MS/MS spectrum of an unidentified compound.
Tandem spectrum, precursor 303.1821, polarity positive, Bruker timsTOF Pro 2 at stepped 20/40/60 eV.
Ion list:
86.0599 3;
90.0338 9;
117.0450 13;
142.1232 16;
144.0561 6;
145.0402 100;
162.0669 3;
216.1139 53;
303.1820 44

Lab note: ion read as [M+H]+, so M = 303.1821 - 1.0073 = 302.1748 Da.
Even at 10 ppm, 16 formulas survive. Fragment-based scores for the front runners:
C8H24ClFN8O +0.9 ppm, 76%
C16H22N4O2 +1.8 ppm, 100%
C11H23ClN8 +4.6 ppm, 86%
Going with C16H22N4O2 here - most fragments fit it, +1.8 ppm off, RDBE 8.
Fragment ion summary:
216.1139 C12H14N3O+, loss of morpholine (C4H9NO)
145.0402 C8H5N2O+, loss of C8H18N2O
144.0561 C8H6N3+, loss of C8H17NO2
142.1232 C8H16NO+, loss of C8H7N3O
117.0450 C7H5N2+, loss of C9H18N2O2
Pretty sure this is CC(C)(CN1CCOCC1)NC(=O)c1cnn2ccccc12 - formula checks out as C16H22N4O2.
